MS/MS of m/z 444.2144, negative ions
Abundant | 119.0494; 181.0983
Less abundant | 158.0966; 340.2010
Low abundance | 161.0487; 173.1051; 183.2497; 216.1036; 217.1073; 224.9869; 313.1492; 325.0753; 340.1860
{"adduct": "[M+HCOO]-", "formula": "C22H29N3O4", "fragments": "340.2010 C20H26N3O2-, 181.0983 C9H13N2O2-, 158.0966 C11H12N-, 119.0494 C8H7O-", "smiles": "CC(NC(=O)N1CC2CC3CC2C1C3O)c1ccc(OCC(=O)NC2CC2)cc1", "instrument": "Bruker timsTOF Pro 2", "collision_energy": "40 eV", "ccs": "215.8"}
